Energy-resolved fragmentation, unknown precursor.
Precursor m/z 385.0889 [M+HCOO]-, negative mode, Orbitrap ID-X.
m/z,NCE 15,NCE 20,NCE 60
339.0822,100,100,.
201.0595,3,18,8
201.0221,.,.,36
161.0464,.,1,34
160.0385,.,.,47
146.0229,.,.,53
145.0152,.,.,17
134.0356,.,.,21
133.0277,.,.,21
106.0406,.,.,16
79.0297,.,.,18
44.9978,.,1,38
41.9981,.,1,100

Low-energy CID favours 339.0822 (C15H14ClF2N4O-), whereas high-energy CID favours 41.9981 (CNO-).
Peak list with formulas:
339.0822 C15H14ClF2N4O-; 201.0595 C7H7F2N4O-; 161.0464 C7H5N4O-; 160.0385 C7H4N4O-; 146.0229 C6H2N4O-; 134.0356 C6H4N3O-; 106.0406 C5H4N3-; 79.0297 C4H3N2-
So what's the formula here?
C15H15ClF2N4O
Elucidated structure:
c1cc(Cl)ccc1C1CN(C(=O)Nc2cnn(C)c2C(F)F)C1
